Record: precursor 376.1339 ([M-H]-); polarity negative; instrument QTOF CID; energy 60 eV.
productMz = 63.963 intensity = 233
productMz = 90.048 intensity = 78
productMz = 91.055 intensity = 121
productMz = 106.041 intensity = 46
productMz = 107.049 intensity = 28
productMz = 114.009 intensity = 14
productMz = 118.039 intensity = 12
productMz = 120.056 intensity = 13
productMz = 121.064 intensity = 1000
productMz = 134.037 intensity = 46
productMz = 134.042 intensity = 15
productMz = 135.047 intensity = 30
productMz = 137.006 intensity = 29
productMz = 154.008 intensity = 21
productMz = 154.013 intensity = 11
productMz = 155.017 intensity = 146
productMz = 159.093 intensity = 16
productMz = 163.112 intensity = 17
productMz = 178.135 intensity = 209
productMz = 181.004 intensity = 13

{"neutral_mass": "377.1409", "candidate_formulas": "C18H23N3O4S (+0.7 ppm), C19H19N7S (-2.9 ppm), C19H16FN7O (+3.0 ppm); 95 CHNOPSFCl formulas within 10 ppm", "formula": "C18H23N3O4S", "rdbe": "9", "smiles": "Cc1ccc(C(=O)O)cc1S(=O)(=O)Nc1cnn(CC(C)C)c1C1CC1"}
